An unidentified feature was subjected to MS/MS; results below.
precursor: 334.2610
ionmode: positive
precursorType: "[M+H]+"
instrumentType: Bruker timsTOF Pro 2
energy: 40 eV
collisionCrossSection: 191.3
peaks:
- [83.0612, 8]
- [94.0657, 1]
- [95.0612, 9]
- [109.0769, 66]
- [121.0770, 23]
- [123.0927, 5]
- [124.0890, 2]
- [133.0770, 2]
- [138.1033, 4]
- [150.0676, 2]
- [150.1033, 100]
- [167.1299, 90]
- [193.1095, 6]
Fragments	167.1299 C8H15N4+, 150.1033 C8H12N3+, 121.0770 C7H9N2+, 109.0769 C6H9N2+, 95.0612 C5H7N2+
Formula	C18H31N5O
Rdbe	6
Smiles	CCC1(C)CCC(NC(=O)N2CC(N)C(c3cn(C)cn3)C2)CC1
